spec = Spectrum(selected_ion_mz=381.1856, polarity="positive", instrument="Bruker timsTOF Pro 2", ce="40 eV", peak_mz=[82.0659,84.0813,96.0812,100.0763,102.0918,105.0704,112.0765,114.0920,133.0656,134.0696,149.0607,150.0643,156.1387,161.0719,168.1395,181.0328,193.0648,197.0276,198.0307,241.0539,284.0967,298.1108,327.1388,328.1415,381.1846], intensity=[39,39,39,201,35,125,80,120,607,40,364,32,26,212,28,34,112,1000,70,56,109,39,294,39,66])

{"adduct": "[M+H]+", "formula": "C19H28N2O4S", "smiles": "CN1CCOC(CN(CC2CC2)S(=O)(=O)c2ccc3c(c2)CCCO3)C1"}
